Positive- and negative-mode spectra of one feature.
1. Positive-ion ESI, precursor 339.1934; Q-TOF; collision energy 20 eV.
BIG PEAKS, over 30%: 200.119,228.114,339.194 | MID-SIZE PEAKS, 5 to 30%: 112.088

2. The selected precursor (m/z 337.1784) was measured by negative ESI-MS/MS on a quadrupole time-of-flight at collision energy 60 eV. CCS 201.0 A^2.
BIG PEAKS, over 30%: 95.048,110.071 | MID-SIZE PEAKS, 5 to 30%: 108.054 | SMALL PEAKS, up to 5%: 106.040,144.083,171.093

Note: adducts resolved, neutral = 338.1861 from 339.1934 as [M+H]+; 338.1857 from 337.1784 as [M-H]-.
Formula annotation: C18H22N6O
Annotate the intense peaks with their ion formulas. from the [M+H]+ precursor, 228.114 C13H14N3O+, 200.119 C12H14N3+, 112.088 C5H10N3+
SMILES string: Cc1ccc(-n2nc(NCC(=O)Nc3cc(C)nn3C)cc2C)cc1
